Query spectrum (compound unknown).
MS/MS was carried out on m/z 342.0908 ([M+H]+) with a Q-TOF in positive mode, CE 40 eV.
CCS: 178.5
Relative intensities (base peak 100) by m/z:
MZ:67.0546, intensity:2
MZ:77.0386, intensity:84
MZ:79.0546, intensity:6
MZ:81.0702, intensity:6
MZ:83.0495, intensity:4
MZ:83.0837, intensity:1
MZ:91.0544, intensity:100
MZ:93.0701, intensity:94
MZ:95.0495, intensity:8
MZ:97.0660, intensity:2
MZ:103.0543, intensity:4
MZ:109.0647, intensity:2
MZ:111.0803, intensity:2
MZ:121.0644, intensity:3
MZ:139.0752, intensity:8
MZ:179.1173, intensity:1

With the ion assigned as [M+H]+, the free molecule has mass 342.0908 - 1.0073 = 341.0835.
Of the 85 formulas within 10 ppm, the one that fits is C16H17ClFNO4 (+1.5 ppm, RDBE 8).
Fragment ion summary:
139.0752 C8H11O2+, loss of C8H7ClFNO2
95.0495 C6H7O+, loss of C10H11ClFNO3
93.0701 C7H9+, loss of C9H9ClFNO4
91.0544 C7H7+, loss of C9H11ClFNO4; benzyl/tropylium
81.0702 C6H9+, loss of C10H9ClFNO4
79.0546 C6H7+, loss of C10H11ClFNO4
77.0386 C6H5+, loss of C10H13ClFNO4; phenyl
For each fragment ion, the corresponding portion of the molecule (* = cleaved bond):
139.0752 *C(=O)C1CC12CCOCC2
In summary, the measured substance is O=C(O)C(NC(=O)C1CC12CCOCC2)c1ccc(Cl)c(F)c1, of composition C16H17ClFNO4.
